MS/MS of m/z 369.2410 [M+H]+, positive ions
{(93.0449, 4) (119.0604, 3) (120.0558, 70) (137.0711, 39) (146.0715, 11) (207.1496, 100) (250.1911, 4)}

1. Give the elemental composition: C20H28N6O
2. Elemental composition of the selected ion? C20H29N6O+
3. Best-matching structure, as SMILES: CC(C)CCn1ncc(C(=O)NC(C)c2nnc3ccccn23)c1C(C)C
4. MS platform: Bruker timsTOF Pro 2
5. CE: 40 eV
6. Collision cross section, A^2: 201.4
